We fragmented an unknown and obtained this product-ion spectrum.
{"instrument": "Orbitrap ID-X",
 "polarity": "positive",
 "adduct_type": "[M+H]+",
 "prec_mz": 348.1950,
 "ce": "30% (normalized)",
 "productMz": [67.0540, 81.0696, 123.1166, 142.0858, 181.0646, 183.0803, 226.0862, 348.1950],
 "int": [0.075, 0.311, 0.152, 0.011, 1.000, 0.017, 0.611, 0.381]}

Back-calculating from [M+H]+, 348.1950 - 1.0073 yields a neutral mass of 347.1877 Da.
The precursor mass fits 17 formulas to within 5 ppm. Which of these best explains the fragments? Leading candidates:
C18H26ClN5 +0.1 ppm, 71%
C16H22FN7O +2.1 ppm, 71%
C23H25NO2 -2.3 ppm, 100%
C14H27FN5O2P -2.6 ppm, 54%
C16H25N7S -4.3 ppm, 53%
Formula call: C23H25NO2 | -2.3 ppm | RDBE 12
Assign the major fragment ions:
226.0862 C14H12NO2+, loss of C9H14
181.0646 C13H9O+, loss of C10H17NO
123.1166 C9H15+, loss of C14H11NO2
81.0696 C6H9+, loss of C17H17NO2
67.0540 C5H7+, loss of C18H19NO2
Fragments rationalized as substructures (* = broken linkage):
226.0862 *NC(=O)C1c2ccccc2Oc2ccccc21
181.0646 *C1c2ccccc2Oc2ccccc21
123.1166 *C(C)C1CC2CCC1C2
81.0696 *CC1CCC(*)C1
On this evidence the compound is N-(1-bicyclo[2.2.1]hept-2-ylethyl)-9H-xanthene-9-carboxamide (C23H25NO2), SMILES CC(NC(=O)C1c2ccccc2Oc2ccccc21)C1CC2CCC1C2.
